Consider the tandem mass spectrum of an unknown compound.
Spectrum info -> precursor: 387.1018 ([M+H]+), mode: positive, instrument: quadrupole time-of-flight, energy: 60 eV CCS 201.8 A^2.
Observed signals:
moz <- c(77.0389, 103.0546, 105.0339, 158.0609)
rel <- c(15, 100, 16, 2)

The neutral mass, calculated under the [M+H]+ assumption, is 387.1018 - 1.0073 = 386.0945 Da.
10 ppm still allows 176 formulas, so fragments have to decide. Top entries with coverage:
C12H18N8O3S2 +0.5 ppm, 100%
C20H14N6OS -1.2 ppm, 100%
C14H13F3N6O4 -1.3 ppm, 100%
C19H18N2O5S +2.3 ppm, 100%
The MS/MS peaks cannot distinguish C19H18N2O5S from C12H18N8O3S2. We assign C19H18N2O5S (+2.3 ppm error, RDBE 12).
The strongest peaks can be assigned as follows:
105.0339 C7H5O+, loss of C12H14N2O4S; benzoyl
77.0389 C6H5+, loss of C13H14N2O5S; phenyl
Solution: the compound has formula C19H18N2O5S and SMILES CN(C)S(=O)(=O)c1ccc(C(=O)OCc2ncc(-c3ccccc3)o2)cc1.
